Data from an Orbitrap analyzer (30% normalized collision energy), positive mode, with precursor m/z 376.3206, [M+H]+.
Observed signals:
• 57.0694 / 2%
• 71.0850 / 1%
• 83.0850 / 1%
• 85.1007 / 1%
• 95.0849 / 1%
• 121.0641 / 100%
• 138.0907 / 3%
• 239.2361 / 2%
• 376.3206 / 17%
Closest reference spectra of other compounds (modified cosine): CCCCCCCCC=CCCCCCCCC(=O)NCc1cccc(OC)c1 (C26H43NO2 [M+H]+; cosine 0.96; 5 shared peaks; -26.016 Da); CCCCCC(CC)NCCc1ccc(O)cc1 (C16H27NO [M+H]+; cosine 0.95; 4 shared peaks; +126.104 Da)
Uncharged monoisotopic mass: 375.3137
Write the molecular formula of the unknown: C24H41NO2
Major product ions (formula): 121.0641 C8H9O+
Classification: Benzenoids > Phenol ethers
Which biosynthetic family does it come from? Fatty acids; Fatty amides; N-acyl amines
Deduced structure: c1cc(CNC(=O)CCCCCCCCCCCCCCC)cc(OC)c1
Molecule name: N-(3-Methoxybenzyl)palmitamide
